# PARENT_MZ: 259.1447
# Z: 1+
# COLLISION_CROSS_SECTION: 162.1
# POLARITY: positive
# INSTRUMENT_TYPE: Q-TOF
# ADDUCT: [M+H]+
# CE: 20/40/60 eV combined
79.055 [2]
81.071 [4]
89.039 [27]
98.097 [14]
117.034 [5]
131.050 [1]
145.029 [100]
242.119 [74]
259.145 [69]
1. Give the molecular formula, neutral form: C15H18N2O2
2. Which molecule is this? 1-[1-(1-benzofuran-3-carbonyl)piperidin-2-yl]methanamine
3. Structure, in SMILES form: NCC1CCCCN1C(=O)c1coc2ccccc12
